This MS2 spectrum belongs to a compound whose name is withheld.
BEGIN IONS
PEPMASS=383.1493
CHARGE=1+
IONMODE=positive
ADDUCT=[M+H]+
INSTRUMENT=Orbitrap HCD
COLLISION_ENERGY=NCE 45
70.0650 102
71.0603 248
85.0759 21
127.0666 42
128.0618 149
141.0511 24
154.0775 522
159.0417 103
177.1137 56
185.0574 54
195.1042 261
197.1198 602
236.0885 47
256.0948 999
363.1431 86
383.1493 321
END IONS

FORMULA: C18H18F4N4O
RDBE: 10
SMILES: c1(F)c(C)ncnc1N1CCN(C(=O)Cc2cccc(C(F)(F)F)c2)CC1
